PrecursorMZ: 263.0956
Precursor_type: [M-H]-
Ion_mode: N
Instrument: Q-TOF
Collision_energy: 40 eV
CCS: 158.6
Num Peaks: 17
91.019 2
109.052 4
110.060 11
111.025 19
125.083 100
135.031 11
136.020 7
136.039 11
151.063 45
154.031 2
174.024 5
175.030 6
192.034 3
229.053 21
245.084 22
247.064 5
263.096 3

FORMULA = C12H13FN4O2
SMILES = CC(C)c1nnc(NC(=O)c2cc(F)ccc2O)[nH]1
